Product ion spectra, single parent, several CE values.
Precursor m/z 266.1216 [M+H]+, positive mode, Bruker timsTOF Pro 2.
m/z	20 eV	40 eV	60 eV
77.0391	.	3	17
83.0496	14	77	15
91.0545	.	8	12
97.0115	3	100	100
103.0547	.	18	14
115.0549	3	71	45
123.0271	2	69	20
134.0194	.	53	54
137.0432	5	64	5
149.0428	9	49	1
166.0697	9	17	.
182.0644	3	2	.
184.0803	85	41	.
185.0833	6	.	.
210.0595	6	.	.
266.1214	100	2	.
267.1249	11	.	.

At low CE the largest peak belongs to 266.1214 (C14H20NO2S+); by high CE, 97.0115 (C5H5S+) is largest.
fragments: 184.0803 C9H14NOS+, 166.0697 C9H12NS+, 149.0428 C9H9S+, 137.0432 C8H9S+, 134.0194 C8H6S+, 123.0271 C7H7S+, 97.0115 C5H5S+, 83.0496 C5H7O+
formula: C14H19NO2S
smiles: CC1CC1C(=O)N1CC(CO)C(c2ccsc2)C1
